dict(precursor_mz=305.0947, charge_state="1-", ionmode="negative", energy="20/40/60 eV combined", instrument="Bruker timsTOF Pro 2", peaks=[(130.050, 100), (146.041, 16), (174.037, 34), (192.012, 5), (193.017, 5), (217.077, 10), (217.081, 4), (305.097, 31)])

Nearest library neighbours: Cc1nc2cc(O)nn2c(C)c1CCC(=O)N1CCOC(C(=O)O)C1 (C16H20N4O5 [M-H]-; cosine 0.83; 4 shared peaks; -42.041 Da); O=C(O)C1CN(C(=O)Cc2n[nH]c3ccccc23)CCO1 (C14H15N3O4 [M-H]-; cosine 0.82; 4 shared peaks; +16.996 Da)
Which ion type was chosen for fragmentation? [M-H]-
Neutral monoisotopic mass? 306.1016
Deduce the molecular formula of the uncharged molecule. C15H15FN2O4
So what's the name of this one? 4-[2-(6-fluoro-1H-indol-3-yl)acetyl]morpholine-2-carboxylic acid
Canonical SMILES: O=C(O)C1CN(C(=O)Cc2c[nH]c3cc(F)ccc23)CCO1
